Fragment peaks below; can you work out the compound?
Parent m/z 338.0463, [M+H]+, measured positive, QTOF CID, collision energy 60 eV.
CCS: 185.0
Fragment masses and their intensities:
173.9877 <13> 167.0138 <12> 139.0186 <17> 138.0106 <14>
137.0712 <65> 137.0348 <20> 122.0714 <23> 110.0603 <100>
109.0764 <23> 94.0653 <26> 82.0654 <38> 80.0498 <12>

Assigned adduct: [M+H]+. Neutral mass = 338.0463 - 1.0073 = 337.0390 Da.
Formula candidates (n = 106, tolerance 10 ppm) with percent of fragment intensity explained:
C10H10ClF2N5O4 +0.3 ppm, 100%
C9H10F2N5O5P +0.8 ppm, 100%
C15H13Cl2N3O2 +1.6 ppm, 100%
C14H13ClN3O3P +2.1 ppm, 100%
Rather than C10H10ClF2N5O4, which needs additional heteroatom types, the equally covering C15H13Cl2N3O2 is selected (+1.6 ppm, RDBE 10).
Sub-formulas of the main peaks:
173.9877 C7H6Cl2N+, loss of C8H8N2O2
138.0106 C7H5ClN+, loss of C8H9ClN2O2
137.0712 C7H9N2O+, loss of C8H5Cl2NO
137.0348 C6H5N2O2+, loss of C9H9Cl2N
122.0714 C6H8N3+, loss of C9H6Cl2O2
109.0764 C6H9N2+, loss of C9H5Cl2NO2
Substructures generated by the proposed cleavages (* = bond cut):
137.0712 *n1cnc2c(c1=O)CCC2
Pretty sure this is N-(3,4-dichlorophenyl)-2-{4-oxo-3H,4H,5H,6H,7H-cyclopenta[d]pyrimidin-3-yl}acetamide, C15H13Cl2N3O2, SMILES O=C(Cn1cnc2c(c1=O)CCC2)Nc1ccc(Cl)c(Cl)c1.
